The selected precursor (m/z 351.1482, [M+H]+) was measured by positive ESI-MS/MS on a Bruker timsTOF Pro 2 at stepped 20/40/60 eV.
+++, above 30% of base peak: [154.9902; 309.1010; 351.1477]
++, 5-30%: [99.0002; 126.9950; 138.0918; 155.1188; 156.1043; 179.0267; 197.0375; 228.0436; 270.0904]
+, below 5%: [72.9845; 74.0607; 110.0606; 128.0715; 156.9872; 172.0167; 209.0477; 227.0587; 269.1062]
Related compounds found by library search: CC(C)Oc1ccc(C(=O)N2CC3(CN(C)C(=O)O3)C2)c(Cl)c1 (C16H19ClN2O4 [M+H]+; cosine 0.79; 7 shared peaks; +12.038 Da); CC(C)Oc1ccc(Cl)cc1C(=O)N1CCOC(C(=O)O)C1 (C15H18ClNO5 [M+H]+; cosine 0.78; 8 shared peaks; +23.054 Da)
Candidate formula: C18H23ClN2O3
Determine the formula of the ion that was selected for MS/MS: C18H24ClN2O3+
Write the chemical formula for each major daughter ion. 309.1010 C15H18ClN2O3+, 155.1188 C8H15N2O+, 154.9902 C7H4ClO2+
Structure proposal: CC(C)Oc1ccc(Cl)cc1C(=O)N1CC(NC(=O)C2CCC2)C1
